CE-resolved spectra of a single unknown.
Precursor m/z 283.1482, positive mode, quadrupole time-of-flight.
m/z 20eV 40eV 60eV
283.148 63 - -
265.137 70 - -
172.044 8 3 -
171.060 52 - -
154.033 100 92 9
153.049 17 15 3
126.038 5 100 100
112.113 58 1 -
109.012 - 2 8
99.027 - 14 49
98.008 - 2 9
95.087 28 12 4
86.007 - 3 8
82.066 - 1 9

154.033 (C7H8NOS+) is most intense at low collision energy but is overtaken by 126.038 (C6H8NS+) at high collision energy.
ADDUCT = [M+H]+
FRAGMENTS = 265.137 C14H21N2OS+; 171.060 C7H11N2OS+; 154.033 C7H8NOS+; 153.049 C7H9N2S+; 126.038 C6H8NS+; 112.113 C7H14N+; 95.087 C7H11+
FORMULA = C14H22N2O2S
SMILES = OCC(NC(=O)c1ncsc1C(C)C)C1CCCC1
